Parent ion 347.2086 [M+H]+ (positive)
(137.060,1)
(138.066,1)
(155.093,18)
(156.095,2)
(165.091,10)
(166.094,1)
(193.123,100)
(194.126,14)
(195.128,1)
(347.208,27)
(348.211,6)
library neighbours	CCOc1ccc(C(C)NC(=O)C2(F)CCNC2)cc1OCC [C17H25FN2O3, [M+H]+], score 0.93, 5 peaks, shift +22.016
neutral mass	346.2005
candidate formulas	C9H28FN8O3P (+2.1 ppm), C18H26N4O3 (+2.4 ppm), C12H27N8O2P (+5.4 ppm), C13H26F4N4O2 (+6.2 ppm), C18H29ClF2N2 (+7.5 ppm); 26 CHNOPSFCl formulas within 10 ppm
formula	C18H26N4O3
fragments	193.123 C12H17O2+, 165.091 C10H13O2+, 155.093 C6H11N4O+
smiles	CCOc1ccc(C(C)NC(=O)c2c(C)nn(C)c2N)cc1OCC
instrument	Bruker timsTOF Pro 2
collision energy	20 eV
ccs	197.0
